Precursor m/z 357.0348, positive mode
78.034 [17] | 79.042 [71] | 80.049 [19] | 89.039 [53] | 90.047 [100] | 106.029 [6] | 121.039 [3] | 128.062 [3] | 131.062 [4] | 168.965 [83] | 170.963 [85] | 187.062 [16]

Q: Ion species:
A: [M+H]+
Q: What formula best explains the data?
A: C16H13BrN4O
Q: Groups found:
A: amide; benzene ring; pyridine; pyrazole; aryl bromide
Q: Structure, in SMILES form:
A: O=C(Nc1ccnn1Cc1cccc(Br)c1)c1cccnc1
Q: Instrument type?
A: Bruker timsTOF Pro 2
Q: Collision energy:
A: 60 eV
Q: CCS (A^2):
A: 165.3
